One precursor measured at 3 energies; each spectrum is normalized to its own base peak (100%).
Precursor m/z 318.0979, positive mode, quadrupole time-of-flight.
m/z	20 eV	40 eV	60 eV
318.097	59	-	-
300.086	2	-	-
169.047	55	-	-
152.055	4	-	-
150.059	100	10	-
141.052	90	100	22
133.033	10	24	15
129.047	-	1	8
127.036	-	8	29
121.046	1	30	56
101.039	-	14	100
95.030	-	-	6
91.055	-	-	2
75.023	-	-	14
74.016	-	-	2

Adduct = [M+H]+
Formula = C14H17F2NO3S
Smiles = O=C(CCc1cc(F)ccc1F)NCC1CCS(=O)(=O)C1
